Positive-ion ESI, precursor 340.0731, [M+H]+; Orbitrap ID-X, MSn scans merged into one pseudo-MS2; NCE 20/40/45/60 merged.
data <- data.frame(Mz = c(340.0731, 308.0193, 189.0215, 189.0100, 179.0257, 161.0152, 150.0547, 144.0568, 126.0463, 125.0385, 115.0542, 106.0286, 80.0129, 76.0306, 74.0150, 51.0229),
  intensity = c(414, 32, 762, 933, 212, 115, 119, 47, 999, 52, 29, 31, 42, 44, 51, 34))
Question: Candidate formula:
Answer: C19H14ClNO3
Question: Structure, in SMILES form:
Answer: O=C(Nc1ccc2c(c1)OCCO2)c1cccc2c(Cl)cccc12
